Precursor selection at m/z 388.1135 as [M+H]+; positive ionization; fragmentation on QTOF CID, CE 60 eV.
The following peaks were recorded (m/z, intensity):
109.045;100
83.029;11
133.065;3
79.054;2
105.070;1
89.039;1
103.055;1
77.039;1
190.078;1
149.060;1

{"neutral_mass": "387.1053", "candidate_formulas": "C13H18ClN7O5 (+1.1 ppm), C19H18FN3O3S (+2.4 ppm), C11H17N9O5S (-2.9 ppm), C14H21N5O4S2 (+7.0 ppm); 138 CHNOPSFCl formulas within 10 ppm", "formula": "C19H18FN3O3S", "smiles": "CC1Cc2cc(S(=O)(=O)Nc3ccnn3Cc3ccc(F)cc3)ccc2O1"}
